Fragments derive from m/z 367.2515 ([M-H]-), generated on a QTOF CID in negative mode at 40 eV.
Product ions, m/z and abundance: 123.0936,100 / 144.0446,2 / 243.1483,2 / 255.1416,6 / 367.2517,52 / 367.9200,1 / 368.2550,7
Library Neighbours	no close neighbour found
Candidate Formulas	C22H32N4O (+3.2 ppm), C12H30F2N10O (+4.2 ppm), C17H32F4N4 (+6.7 ppm); 23 CHNOPSFCl formulas within 10 ppm
Formula	C22H32N4O
Rdbe	9
Smiles	CC1CCN(CCc2cccc(NC(=O)c3cc(C(C)C)nn3C)c2)CC1
